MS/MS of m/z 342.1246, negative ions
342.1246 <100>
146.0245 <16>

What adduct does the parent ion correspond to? [M-H]-. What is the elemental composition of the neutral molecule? C21H17N3O2. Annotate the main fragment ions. 146.0245 C8H4NO2-. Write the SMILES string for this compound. N#Cc1ccc2[nH]cc(CCCCN3C(=O)c4ccccc4C3=O)c2c1. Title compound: 3-(4-(1,3-dioxoisoindolin-2-yl)butyl)-1H-indole-5-carbonitrile. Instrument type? Orbitrap ID-X. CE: NCE 20.
